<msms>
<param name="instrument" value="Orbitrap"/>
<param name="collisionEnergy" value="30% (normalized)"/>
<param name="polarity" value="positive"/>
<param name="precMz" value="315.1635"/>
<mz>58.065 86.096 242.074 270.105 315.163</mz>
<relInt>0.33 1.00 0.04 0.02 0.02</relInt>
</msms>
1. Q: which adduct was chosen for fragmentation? [M+H]+
2. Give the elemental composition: C19H23ClN2
3. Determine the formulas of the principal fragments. 242.074 C15H13ClN+; 86.096 C5H12N+; 58.065 C3H8N+
4. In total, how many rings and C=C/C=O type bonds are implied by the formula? 9
5. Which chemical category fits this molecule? Dibenzazepines
6. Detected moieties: tertiary amine; aniline nitrogen; benzene ring; aryl chloride
7. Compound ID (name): clomipramine
8. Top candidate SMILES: CN(C)CCCN1c2ccccc2CCc2ccc(Cl)cc21
